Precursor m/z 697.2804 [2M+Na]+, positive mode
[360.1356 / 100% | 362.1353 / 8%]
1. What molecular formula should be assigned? C16H23N3O3S
2. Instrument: Bruker timsTOF Pro 2
3. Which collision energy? 20 eV
4. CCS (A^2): 254.1
